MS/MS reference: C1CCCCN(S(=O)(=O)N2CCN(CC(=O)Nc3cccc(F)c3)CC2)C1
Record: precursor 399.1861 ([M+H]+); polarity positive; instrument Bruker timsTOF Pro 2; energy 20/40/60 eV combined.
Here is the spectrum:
mz,intensity,formula
70.0648,39,C4H8N+
83.0604,20,C4H7N2+
84.0676,48,C4H8N2+
85.0756,209,C4H9N2+
97.0760,213,C5H9N2+
98.0961,23,C6H12N+
99.0916,377,C5H11N2+
112.1122,71,
113.0708,54,C5H9N2O+
124.0560,60,C7H7FN+
150.0352,177,C8H5FNO+
163.0540,483,
165.0499,24,
193.0773,89,C10H10FN2O+
235.1114,36,
236.1193,137,C12H15FN3O+
260.1426,183,C11H22N3O2S+
272.0858,28,
300.0820,307,C12H15FN3O3S+
399.1872,999,C18H28FN4O3S+
